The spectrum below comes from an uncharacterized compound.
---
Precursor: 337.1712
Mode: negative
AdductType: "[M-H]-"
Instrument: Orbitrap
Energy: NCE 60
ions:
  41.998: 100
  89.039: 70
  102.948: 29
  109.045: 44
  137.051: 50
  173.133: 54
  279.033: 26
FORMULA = C21H23FN2O
GROUPS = amide, benzene ring, aryl fluoride
SMILES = CC(C)(C)c1ccc(C2CC2C(=O)NN=Cc2cccc(F)c2)cc1
